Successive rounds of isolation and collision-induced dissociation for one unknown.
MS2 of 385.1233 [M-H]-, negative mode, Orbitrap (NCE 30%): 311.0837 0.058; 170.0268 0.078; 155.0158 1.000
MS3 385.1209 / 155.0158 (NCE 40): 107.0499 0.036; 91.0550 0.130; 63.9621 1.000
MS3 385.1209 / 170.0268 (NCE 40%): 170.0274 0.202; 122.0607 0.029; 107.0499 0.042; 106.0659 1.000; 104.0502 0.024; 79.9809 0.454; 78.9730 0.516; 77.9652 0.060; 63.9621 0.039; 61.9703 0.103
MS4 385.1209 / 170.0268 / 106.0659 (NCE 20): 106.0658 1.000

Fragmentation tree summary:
C20H21N2O4S-, minus C13H13NO2 gives C7H8NO2S-
formula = C20H22N2O4S
class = Organic acids and derivatives > Carboxylic acids and derivatives > Amino acids, peptides, and analogues
smiles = c1cccc2c(CC(NS(=O)(=O)c3ccc(C)cc3)C(=O)OCC)c[nH]c12
